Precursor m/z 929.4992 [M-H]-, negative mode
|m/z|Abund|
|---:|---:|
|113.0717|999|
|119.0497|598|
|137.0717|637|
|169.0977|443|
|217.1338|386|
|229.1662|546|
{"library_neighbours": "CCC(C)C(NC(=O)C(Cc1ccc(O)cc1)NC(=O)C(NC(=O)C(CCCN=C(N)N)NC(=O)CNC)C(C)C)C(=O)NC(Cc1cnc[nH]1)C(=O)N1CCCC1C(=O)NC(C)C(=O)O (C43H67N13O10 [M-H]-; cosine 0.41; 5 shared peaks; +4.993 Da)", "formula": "C46H66N12O9", "fragments": "217.1338 C13H17N2O-; 119.0497 C8H7O-", "rdbe": "20", "class": "Organic acids and derivatives > Carboxylic acids and derivatives > Amino acids, peptides, and analogues", "smiles": "CCC(C)C(NC(=O)C(Cc1ccc(O)cc1)NC(=O)C(NC(=O)C(N)CCCN=C(N)N)C(C)C)C(=O)NC(Cc1cnc[nH]1)C(=O)N1CCCC1C(=O)NC(Cc1ccccc1)C(=O)O", "name": "Angiotensin iii", "instrument": "Orbitrap ID-X", "collision_energy": "NCE 60%"}
